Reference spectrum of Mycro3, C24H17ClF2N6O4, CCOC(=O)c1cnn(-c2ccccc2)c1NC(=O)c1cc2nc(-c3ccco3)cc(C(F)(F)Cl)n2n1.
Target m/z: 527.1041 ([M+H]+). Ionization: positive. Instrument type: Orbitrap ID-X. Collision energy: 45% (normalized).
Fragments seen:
# > 30 %
481.064; 314.015; 258.088; 230.057; 212.046; 186.067
# 5–30 %
463.054; 296.006; 270.025; 250.018; 205.061; 204.077; 187.050
# ≤ 5 %
143.060
